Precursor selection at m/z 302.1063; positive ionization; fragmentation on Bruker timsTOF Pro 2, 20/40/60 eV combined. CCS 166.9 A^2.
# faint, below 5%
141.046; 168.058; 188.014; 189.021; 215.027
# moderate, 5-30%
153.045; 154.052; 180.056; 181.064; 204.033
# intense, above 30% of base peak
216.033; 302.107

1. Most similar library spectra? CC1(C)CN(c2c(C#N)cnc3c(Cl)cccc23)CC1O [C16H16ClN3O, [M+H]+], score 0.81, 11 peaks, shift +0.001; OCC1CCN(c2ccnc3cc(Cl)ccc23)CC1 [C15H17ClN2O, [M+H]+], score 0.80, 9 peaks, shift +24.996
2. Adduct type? [M+H]+
3. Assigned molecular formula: C16H16ClN3O
4. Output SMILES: CC1CN(c2c(C#N)cnc3c(Cl)cccc23)CCC1O
